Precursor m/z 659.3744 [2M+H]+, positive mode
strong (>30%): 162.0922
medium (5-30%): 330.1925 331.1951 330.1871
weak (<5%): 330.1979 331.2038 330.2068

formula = C17H23N5O2
precursor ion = C34H47N10O4+
smiles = O=C(c1cccn1C1CCCC1)N1CCC(O)(Cn2ccnn2)C1
instrument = Bruker timsTOF Pro 2
collision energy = 40 eV
